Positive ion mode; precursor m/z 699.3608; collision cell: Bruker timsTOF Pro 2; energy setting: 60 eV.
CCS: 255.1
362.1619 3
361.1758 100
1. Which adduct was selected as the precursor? [2M+Na]+
2. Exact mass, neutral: 338.1855
3. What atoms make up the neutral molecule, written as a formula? C18H22N6O
4. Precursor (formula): C36H44N12NaO2+
5. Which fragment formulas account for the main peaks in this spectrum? 361.1758 C18H22N6NaO+
